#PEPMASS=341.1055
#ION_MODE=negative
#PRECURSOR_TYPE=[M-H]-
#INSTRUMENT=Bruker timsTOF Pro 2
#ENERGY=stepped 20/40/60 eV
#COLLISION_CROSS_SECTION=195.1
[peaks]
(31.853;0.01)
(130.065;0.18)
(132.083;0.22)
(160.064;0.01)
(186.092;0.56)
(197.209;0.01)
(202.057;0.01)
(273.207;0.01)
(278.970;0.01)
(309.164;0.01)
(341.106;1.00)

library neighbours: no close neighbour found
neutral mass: 342.1135
formula: C19H19ClN2O2
fragments: 186.092 C12H12NO-; 132.083 C9H10N-; 130.065 C9H8N-
smiles: O=C(CCNC(=O)c1ccccc1Cl)Nc1ccc2c(c1)CCC2
